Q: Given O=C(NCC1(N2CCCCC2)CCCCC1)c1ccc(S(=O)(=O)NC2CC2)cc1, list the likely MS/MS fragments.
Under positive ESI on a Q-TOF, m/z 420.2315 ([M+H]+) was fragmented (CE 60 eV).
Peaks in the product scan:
**above 30% of base peak** 86.0968 [C5H12N+] / 95.0860 [C7H11+] / 104.0260 / 160.0765 / 224.0386 [C10H10NO3S+]
**5-30%** 115.0546 / 121.0291 / 121.0524 [C7H7NO+]
Collision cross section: 208.2
